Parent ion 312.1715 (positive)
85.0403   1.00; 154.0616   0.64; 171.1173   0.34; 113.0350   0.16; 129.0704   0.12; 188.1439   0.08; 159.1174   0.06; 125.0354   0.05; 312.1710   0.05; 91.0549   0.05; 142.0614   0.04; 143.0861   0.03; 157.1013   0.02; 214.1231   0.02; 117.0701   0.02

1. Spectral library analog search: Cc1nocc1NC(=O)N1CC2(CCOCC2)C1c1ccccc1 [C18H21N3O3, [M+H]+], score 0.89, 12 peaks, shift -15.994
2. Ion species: [M+H]+
3. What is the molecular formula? C18H21N3O2
4. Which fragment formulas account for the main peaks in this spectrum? 171.1173 C13H15+, 154.0616 C6H8N3O2+, 85.0403 C3H5N2O+
5. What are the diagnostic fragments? 91.0549 = benzyl/tropylium
6. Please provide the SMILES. Cc1nocc1NC(=O)N1CC2(CCCC2)C1c1ccccc1
7. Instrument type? Bruker timsTOF Pro 2
8. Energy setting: 20 eV
9. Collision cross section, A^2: 258.3
